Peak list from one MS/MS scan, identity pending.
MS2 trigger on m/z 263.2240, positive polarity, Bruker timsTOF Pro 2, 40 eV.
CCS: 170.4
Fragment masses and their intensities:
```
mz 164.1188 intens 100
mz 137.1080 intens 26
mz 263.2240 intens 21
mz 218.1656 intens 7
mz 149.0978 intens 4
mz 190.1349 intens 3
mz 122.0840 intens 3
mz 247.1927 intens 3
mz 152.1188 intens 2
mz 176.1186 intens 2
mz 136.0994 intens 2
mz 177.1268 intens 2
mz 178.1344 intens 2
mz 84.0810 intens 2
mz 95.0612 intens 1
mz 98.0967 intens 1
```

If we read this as [M+H]+, the neutral should be 263.2240 - 1.0073 = 262.2167 Da.
Only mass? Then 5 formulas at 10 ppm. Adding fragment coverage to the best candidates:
C12H27FN4O -0.6 ppm, 2%
C14H31ClN2 -3.3 ppm, 0%
C15H26N4 +3.7 ppm, 96%
C14H30O4 +8.8 ppm, 0%
C12H30N4S -9.1 ppm, 2%
Result: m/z 218.1656 explained (C13H20N3+, C15H26N4); not explained (C12H30N4S).
Best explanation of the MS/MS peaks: C15H26N4 (+3.7 ppm, RDBE 5).
The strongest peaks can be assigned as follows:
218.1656 C13H20N3+, loss of dimethylamine or ethylamine (C2H7N)
164.1188 C9H14N3+, loss of C6H13N
137.1080 C8H13N2+, loss of C7H14N2
Fragments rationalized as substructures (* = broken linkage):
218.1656 *C1CCN(c2cc(C)nc(C(C)C)n2)CC1
137.1080 *c1cc(C)nc(C(C)C)n1
In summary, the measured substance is CCNC1CCN(c2cc(C)nc(C(C)C)n2)CC1, of composition C15H26N4.
